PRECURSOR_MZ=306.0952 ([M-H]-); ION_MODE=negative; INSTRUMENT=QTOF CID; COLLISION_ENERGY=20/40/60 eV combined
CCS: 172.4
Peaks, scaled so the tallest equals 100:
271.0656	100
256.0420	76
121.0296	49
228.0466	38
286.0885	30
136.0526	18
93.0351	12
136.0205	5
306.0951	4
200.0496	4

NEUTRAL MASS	307.1020
FORMULA	C16H15F2NO3
FRAGMENTS	286.0885 C16H13FNO3-; 271.0656 C15H10FNO3-; 256.0420 C14H7FNO3-; 136.0526 C8H8O2-; 136.0205 C7H3FNO-; 121.0296 C7H5O2-; 93.0351 C6H5O-
SMILES	COc1ccc(CC(=O)Nc2ccc(F)cc2F)cc1OC
